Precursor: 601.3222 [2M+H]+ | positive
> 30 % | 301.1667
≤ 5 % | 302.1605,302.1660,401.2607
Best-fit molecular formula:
C16H20N4O2
RDB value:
9
Instrument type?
Bruker timsTOF Pro 2
Energy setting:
20 eV
Collision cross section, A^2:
247.4
